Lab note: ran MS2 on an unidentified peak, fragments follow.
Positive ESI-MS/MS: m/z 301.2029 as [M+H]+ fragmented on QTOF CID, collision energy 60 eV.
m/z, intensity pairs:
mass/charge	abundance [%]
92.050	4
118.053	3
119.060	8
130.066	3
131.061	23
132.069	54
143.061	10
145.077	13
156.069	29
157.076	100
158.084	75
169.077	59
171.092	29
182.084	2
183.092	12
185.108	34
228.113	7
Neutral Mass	300.1950
Precursor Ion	C17H25N4O+
Fragments	185.108 C12H13N2+, 171.092 C11H11N2+, 169.077 C11H9N2+, 158.084 C10H10N2+, 157.076 C10H9N2+, 156.069 C10H8N2+, 132.069 C8H8N2+, 131.061 C8H7N2+
Formula	C17H24N4O
Rdbe	8
Groups	urea, benzene ring, piperidine, imidazole
Smiles	CC(C)N(C)C(=O)N1CCC(c2nc3ccccc3[nH]2)CC1
Name	4-(1H-1,3-benzodiazol-2-yl)-N-methyl-N-(propan-2-yl)piperidine-1-carboxamide
